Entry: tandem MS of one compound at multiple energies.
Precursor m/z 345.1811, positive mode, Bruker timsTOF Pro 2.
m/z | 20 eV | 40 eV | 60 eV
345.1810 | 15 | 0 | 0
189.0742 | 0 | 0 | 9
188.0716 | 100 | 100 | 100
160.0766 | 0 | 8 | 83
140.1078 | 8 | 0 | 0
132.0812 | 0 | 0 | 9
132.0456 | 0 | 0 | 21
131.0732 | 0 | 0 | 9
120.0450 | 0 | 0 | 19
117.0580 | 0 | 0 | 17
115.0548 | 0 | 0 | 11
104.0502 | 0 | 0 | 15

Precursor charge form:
[M+H]+
Which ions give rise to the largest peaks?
188.0716 C11H10NO2+, 160.0766 C10H10NO+, 132.0456 C8H6NO+, 120.0450 C7H6NO+, 117.0580 C8H7N+, 115.0548 C9H7+, 104.0502 C7H6N+
Give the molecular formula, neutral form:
C19H24N2O4
SMILES:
O=C(O)CCC1CCCCN1C(=O)c1ccc(N2CCCC2=O)cc1
